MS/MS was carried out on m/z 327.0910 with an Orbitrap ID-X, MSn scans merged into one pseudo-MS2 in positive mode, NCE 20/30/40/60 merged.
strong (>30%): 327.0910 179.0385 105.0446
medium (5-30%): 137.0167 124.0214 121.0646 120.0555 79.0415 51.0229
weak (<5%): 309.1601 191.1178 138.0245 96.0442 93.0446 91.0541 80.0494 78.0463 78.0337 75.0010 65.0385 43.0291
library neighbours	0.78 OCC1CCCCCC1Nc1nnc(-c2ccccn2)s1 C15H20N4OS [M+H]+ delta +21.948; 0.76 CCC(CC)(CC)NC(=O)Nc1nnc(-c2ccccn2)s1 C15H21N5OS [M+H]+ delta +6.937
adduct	[M+H]+
neutral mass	326.0837
formula	C16H14N4O2S
fragments	179.0385 C7H7N4S+; 121.0646 C8H9O+; 91.0541 C7H7+; 79.0415 C5H5N+; 78.0337 C5H4N+
name	EiM08-38386
smiles	O=C(Cc1ccc(OC)cc1)Nc1nnc(-c2cccnc2)s1
